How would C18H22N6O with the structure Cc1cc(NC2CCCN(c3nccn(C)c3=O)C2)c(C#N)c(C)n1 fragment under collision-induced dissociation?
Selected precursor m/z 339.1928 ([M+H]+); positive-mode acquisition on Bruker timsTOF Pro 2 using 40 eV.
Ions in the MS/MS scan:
strong (>30%): 160.087 [C9H10N3+] 186.103 [C11H12N3+] 214.134 [C13H16N3+]
medium (5-30%): 131.061 [C8H7N2+] 192.113 [C10H14N3O+]
weak (<5%): 148.088 [C8H10N3+] 172.087 [C10H10N3+] 212.119 [C13H14N3+]
